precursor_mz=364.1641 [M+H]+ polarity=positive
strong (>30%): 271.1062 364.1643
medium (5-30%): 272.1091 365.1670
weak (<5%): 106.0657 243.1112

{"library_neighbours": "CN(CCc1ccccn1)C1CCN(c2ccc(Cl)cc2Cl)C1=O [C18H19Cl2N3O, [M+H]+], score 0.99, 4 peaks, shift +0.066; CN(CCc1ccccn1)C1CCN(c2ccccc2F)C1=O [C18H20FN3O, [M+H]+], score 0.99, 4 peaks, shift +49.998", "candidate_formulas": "C15H22N7O2P (-1.2 ppm), C16H22ClN7O (-1.7 ppm), C19H20F3N3O (+2.7 ppm), C19H26ClN3S (+8.9 ppm); 69 CHNOPSFCl formulas within 10 ppm", "formula": "C19H20F3N3O", "name": "3-{methyl[2-(pyridin-2-yl)ethyl]amino}-1-[2-(trifluoromethyl)phenyl]pyrrolidin-2-one", "smiles": "CN(CCc1ccccn1)C1CCN(c2ccccc2C(F)(F)F)C1=O", "instrument": "Bruker timsTOF Pro 2", "collision_energy": "20 eV", "ccs": "177.7"}
